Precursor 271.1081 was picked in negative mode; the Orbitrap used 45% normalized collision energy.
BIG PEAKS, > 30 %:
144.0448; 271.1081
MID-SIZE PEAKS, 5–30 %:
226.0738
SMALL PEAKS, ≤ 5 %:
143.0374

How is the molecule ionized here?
[M-H]-
Neutral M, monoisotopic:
272.1161
Elemental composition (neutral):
C15H16N2O3
Translate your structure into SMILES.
C1CCC(CNC(=O)c2c[nH]c3ccccc3c2=O)O1
